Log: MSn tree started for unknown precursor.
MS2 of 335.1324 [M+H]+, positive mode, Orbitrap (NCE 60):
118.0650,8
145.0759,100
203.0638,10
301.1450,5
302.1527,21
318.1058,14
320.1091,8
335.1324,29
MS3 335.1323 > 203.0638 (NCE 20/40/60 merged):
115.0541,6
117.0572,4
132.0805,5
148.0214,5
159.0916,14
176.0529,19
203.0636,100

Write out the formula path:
C19H19N4S+ -(C8H8N2)-> C11H11N2S+
formula: C19H18N4S
smiles: Cc1ccc2nc(CSc3nc4c(cc3C#N)CCCC4)[nH]c2c1
name: 2-{[(5-methyl-1H-benzimidazol-2-yl)methyl]sulfanyl}-5,6,7,8-tetrahydro-3-quinolinecarbonitrile
